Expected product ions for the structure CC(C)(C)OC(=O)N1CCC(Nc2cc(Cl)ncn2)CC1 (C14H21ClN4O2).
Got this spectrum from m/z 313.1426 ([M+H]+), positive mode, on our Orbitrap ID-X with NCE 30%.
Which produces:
strong (>30%): 213.0900 [C9H14ClN4+] 257.0797 [C10H14ClN4O2+]
medium (5-30%): 84.0804 [C5H10N+] 128.0702 [C6H10NO2+] 130.0162 [C4H5ClN3+]
weak (<5%): 57.0696 [C4H9+] 239.0692 [C10H12ClN4O+]
